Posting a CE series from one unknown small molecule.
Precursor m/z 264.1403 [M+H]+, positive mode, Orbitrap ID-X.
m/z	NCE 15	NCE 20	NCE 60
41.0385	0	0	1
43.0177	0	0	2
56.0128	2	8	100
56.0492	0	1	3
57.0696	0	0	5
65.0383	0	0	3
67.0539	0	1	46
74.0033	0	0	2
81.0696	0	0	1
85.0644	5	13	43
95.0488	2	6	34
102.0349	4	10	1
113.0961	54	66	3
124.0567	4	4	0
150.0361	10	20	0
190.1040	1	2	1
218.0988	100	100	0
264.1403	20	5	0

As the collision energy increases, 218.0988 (C10H14F2NO2+) gives way to 56.0128 (C2H2NO+) as the dominant ion.
Predicted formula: C12H19F2NO3
Canonical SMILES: CCOC1(C(=O)N2CC(OC(F)F)C2)CCCC1
